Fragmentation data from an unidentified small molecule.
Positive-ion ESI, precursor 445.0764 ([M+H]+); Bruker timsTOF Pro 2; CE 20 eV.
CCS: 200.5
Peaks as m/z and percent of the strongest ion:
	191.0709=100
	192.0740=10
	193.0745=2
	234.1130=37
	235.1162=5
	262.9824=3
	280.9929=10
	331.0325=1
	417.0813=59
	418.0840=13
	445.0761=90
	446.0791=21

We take [M+H]+, so the intact neutral weighs 445.0764 - 1.0073 = 444.0691 Da.
Allowing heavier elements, C21H21BrN2O4 fits at +1.5 ppm (RDBE 12).
Assign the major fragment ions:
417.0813 C20H22BrN2O3+, loss of carbon monoxide (CO)
280.9929 C11H10BrN2O2+, loss of C10H12O2
234.1130 C13H16NO3+, loss of C8H6BrNO
191.0709 C11H11O3+, loss of C10H11BrN2O
Fragmentation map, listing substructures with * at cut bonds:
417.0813 *NCCN(C(=O)c1ccc(OCC=C)c(OC)c1)C(*)c1ccc(Br)cc1
280.9929 *C(=O)N1CCNC(=O)C1c1ccc(Br)cc1
234.1130 *CCN(*)C(=O)c1ccc(OCC=C)c(OC)c1
191.0709 *C(=O)c1ccc(OCC=C)c(OC)c1
The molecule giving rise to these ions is C=CCOc1ccc(C(=O)N2CCNC(=O)C2c2ccc(Br)cc2)cc1OC (C21H21BrN2O4).
The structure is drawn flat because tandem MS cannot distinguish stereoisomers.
